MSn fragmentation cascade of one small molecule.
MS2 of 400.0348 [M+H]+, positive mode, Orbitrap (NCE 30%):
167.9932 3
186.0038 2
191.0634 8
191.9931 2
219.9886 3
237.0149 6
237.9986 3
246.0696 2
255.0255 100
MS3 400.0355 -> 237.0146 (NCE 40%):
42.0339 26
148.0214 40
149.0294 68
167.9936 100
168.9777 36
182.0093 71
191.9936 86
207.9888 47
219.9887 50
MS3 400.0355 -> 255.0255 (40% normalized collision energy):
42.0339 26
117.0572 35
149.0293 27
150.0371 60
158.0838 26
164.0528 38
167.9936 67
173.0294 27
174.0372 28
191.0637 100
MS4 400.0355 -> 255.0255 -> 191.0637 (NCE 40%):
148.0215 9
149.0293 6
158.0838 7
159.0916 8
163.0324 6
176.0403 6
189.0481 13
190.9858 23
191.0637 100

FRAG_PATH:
C16H16ClFN3O2S2+ -(C6H5ClFN)-> C10H11N2O2S2+ -(O2S)-> C10H11N2S+
Question: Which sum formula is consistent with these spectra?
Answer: C16H15ClFN3O2S2
Question: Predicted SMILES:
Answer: Cc1cc(-c2c(C)sc(C)c2S(=O)(=O)Nc2ccc(F)c(Cl)c2)n[nH]1
